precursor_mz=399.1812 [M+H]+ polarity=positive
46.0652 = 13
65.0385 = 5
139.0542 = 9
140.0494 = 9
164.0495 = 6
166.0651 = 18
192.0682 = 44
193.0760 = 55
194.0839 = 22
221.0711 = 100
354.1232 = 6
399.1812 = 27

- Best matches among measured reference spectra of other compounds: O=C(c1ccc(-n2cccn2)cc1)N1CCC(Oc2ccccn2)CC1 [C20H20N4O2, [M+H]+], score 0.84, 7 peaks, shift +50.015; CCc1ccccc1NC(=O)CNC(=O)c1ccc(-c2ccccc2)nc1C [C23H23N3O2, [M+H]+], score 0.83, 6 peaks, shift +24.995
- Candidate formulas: C24H22N4O2 (-0.9 ppm), C14H28FN4O6P (+2.2 ppm), C19H22F4N4O (+2.4 ppm), C9H20F6N10O (+3.4 ppm); 51 CHNOPSFCl formulas within 5 ppm
- Suggest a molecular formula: C24H22N4O2
- Structure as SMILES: c1(C(=O)Nc2ccc(CC(=O)N(C)C)cc2)ccc(-n2cnc3ccccc32)cc1
- MS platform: Orbitrap ID-X, MSn scans merged into one pseudo-MS2
- Collision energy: merged NCE 20/40/45/60
